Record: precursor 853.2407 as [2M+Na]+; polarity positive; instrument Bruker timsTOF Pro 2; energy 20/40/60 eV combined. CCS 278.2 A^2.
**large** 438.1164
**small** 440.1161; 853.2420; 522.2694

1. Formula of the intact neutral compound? C22H22FNO4S
